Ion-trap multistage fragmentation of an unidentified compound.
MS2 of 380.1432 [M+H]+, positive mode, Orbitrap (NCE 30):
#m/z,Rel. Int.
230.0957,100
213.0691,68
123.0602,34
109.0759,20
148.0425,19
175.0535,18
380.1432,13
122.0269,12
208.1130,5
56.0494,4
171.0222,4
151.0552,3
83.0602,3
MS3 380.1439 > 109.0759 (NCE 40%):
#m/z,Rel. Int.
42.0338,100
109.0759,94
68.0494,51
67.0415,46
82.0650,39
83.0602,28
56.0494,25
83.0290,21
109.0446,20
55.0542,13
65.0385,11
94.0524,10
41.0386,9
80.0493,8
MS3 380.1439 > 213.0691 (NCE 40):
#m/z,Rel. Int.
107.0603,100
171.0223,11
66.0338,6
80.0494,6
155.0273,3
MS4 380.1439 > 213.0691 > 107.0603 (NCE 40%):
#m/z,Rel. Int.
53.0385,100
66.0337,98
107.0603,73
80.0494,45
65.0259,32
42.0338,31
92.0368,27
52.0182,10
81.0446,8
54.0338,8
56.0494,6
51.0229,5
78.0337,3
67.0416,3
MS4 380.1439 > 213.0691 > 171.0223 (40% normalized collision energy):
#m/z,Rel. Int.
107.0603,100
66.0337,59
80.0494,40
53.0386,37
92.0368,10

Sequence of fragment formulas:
C18H23FN3O3S+ -(C12H14FNO3S)-> C6H9N2+
C18H23FN3O3S+ -(C9H10FNO)-> C9H13N2O2S+ -(C3H6O2S)-> C6H7N2+
C18H23FN3O3S+ -(C9H10FNO)-> C9H13N2O2S+ -(C3H6)-> C6H7N2O2S+
Question: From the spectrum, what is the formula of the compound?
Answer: C18H22FN3O3S
Question: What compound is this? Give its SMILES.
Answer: Cn1cc(C2CS(=O)(=O)CCCN2C(=O)CCc2ccccc2F)cn1
